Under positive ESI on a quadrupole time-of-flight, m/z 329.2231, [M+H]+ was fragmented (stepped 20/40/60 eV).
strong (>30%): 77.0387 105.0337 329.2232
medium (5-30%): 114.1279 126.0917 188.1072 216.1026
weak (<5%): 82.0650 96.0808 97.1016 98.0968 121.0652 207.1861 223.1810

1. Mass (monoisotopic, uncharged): 328.2151
2. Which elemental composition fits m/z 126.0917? C7H12NO+
3. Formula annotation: C20H28N2O2
4. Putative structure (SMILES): CCC1CC(C)CN1C(=O)C1CCN(C(=O)c2ccccc2)CC1
